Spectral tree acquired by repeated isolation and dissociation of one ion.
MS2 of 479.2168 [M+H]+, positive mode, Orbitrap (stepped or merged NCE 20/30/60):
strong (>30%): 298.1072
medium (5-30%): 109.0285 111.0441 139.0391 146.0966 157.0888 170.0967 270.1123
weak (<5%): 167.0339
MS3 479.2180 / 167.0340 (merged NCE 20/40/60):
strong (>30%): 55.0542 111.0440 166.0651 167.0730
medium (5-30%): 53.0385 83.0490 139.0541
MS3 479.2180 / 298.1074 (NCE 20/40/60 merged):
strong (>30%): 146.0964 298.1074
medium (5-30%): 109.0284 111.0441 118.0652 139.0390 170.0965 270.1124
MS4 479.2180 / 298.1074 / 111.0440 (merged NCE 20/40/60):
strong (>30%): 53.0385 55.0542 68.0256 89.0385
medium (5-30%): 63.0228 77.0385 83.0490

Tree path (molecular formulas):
C27H31N2O6+, minus C19H24N2O2 gives C8H7O4+
C27H31N2O6+, minus C10H15NO2 gives C17H16NO4+, minus C11H9NO2 gives C6H7O2+
{"formula": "C27H30N2O6", "smiles": "COc1ccc(CCNC(=O)COc2coc(CN3c4ccccc4CC3C)cc2=O)cc1OC"}
